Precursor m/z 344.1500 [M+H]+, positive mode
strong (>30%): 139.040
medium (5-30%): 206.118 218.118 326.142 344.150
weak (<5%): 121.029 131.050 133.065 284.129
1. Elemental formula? C19H21NO5
2. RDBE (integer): 10
3. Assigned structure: Cc1oc(CN(C)C(=O)CC2CCOc3ccccc32)cc1C(=O)O
4. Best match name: 5-{[2-(3,4-dihydro-2H-1-benzopyran-4-yl)-N-methylacetamido]methyl}-2-methylfuran-3-carboxylic acid
5. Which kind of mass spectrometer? Bruker timsTOF Pro 2
6. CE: 20 eV
7. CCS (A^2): 256.0
